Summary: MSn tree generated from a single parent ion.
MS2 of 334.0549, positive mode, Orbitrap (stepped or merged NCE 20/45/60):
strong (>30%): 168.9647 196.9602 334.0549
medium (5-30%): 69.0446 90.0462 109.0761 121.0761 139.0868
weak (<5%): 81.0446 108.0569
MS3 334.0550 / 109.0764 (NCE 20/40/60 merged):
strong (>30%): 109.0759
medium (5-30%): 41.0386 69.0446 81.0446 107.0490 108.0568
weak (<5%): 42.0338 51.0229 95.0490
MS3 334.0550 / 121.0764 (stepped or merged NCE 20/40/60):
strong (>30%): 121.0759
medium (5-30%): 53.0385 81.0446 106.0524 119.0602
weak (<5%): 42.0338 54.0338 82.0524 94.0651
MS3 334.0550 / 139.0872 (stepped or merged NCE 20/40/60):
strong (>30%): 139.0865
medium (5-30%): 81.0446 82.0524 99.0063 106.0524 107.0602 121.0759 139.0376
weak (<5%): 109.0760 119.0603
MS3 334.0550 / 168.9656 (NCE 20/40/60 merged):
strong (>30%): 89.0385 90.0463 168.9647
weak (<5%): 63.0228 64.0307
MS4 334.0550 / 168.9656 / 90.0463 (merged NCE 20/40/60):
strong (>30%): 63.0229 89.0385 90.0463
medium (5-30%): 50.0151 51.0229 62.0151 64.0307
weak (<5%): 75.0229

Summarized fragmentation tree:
C15H17BrN3O+, minus C9H8BrNO gives C6H9N2+
C15H17BrN3O+, minus C8H8BrNO gives C7H9N2+
C15H17BrN3O+, minus C8H11N3O gives C7H6Br+, minus Br gives C7H6+
Give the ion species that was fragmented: [M+H]+. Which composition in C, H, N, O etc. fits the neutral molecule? C15H16BrN3O. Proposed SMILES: Cc1c(Br)cccc1C(=O)N1CC(Cn2ccnc2)C1. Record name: 1-{[1-(3-bromo-2-methylbenzoyl)azetidin-3-yl]methyl}-1H-imidazole.
